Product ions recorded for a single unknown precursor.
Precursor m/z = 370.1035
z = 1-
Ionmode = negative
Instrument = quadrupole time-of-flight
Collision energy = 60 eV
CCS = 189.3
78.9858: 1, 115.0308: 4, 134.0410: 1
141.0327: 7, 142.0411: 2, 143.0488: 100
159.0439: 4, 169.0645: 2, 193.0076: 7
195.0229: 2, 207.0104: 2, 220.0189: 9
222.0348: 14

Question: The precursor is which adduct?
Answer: [M-H]-
Question: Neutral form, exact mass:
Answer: 371.1104
Question: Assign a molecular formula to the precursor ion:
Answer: C19H17FN3O2S-
Question: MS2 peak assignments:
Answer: 220.0189 C9H6N3O2S-, 193.0076 C8H5N2O2S-
Question: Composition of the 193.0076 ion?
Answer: C8H5N2O2S-
Question: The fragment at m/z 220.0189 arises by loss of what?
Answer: C10H11F
Question: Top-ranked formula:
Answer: C19H18FN3O2S
Question: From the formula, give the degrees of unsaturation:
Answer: 12
Question: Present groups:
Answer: sulfone, benzene ring, pyrimidine, aryl fluoride
Question: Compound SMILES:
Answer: CS(=O)(=O)c1ccc2ncnc(NC3CCCc4cc(F)ccc43)c2c1
